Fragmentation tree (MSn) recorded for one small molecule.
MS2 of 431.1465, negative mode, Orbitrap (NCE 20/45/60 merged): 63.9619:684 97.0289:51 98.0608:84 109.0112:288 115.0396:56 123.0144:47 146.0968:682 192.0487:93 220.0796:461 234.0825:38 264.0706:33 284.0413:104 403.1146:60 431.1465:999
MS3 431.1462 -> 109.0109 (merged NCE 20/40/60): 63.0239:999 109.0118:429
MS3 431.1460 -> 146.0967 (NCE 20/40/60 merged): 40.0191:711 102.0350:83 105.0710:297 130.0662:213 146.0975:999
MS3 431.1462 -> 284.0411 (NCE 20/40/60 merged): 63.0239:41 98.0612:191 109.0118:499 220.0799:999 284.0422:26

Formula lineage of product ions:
C22H27N2O3S2- -(C16H22N2O3S)-> C6H5S-
C22H27N2O3S2- -(C12H15NO3S2)-> C10H12N-
C22H27N2O3S2- -(C10H13N)-> C12H14NO3S2-
- Which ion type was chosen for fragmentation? [M-H]-
- Neutral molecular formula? C22H28N2O3S2
- Please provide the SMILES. CCc1ccc(C(C)NS(=O)(=O)c2cc3c(s2)CCN(C(=O)C2CCC2)C3)cc1
- Library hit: 5-CYCLOBUTANECARBONYL-N-[1-(4-ETHYLPHENYL)ETHYL]-4H,5H,6H,7H-THIENO[3,2-C]PYRIDINE-2-SULFONAMIDE
